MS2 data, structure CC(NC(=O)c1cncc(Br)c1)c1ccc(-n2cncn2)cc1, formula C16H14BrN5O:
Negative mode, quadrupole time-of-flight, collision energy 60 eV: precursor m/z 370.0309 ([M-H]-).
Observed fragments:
78.919/100.0
143.061/13.8
144.056/16.2
CCS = 184.6
